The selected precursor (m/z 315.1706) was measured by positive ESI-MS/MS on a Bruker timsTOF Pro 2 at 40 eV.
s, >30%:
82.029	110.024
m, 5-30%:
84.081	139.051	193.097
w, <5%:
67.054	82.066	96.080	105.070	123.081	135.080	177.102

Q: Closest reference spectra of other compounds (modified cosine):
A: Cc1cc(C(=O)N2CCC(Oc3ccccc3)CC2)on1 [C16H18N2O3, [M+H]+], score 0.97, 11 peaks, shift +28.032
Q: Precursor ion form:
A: [M+H]+
Q: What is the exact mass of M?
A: 314.1630
Q: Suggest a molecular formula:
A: C18H22N2O3
Q: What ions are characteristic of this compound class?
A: 84.081 = tetrahydropyridinium (piperidine type)
Q: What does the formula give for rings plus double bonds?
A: 9
Q: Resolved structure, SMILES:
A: Cc1cc(C(=O)N2CCC(Oc3c(C)cccc3C)CC2)on1
